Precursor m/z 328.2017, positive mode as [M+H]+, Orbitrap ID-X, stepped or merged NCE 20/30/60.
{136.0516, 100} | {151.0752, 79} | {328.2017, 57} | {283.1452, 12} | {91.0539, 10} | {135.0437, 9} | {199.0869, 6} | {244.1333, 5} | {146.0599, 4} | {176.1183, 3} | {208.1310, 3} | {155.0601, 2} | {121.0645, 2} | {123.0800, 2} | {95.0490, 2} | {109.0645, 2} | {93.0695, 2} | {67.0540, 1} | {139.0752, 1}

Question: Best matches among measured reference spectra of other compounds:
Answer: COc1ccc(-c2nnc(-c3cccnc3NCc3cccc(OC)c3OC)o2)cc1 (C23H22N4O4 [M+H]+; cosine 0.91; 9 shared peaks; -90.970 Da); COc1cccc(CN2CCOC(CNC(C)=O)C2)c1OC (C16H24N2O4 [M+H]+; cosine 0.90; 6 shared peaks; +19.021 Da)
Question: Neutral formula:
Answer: C19H25N3O2
Question: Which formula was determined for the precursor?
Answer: C19H26N3O2+
Question: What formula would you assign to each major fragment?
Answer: 283.1452 C17H19N2O2+; 199.0869 C12H11N2O+; 151.0752 C9H11O2+; 146.0599 C9H8NO+; 135.0437 C8H7O2+; 91.0539 C7H7+
Question: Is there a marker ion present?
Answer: 91.0539 = benzyl/tropylium
Question: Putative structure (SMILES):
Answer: COc1cccc(CN2CCN(Cc3cccnc3)CC2)c1OC
